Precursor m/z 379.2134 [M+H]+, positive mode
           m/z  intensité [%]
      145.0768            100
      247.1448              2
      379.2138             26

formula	C22H26N4O2
precursor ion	C22H27N4O2+
smiles	COc1ccccc1NC(=O)C1CCN(Cc2cnc3ccc(C)cn23)CC1
instrument	Bruker timsTOF Pro 2
collision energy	20 eV
ccs	194.8
